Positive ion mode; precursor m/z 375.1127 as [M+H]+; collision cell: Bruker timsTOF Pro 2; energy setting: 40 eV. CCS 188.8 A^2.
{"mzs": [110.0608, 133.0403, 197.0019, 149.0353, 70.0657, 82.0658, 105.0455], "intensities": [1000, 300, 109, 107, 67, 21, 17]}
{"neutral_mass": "374.1049", "precursor_ion": "C17H19N4O4S+", "fragments": "197.0019 C7H5N2O3S+, 133.0403 C7H5N2O+, 110.0608 C6H8NO+, 70.0657 C4H8N+", "diagnostic_ions": "70.0657 = pyrrolinium (proline/pyrrolidine immonium)", "formula": "C17H18N4O4S", "rdbe": "11", "groups": "sulfonamide; benzene ring; pyridine; pyrrolidine; imidazole", "name": "5-({3-[(2-methylpyridin-3-yl)oxy]pyrrolidin-1-yl}sulfonyl)-2,3-dihydro-1H-1,3-benzodiazol-2-one", "smiles": "Cc1ncccc1OC1CCN(S(=O)(=O)c2ccc3[nH]c(=O)[nH]c3c2)C1"}
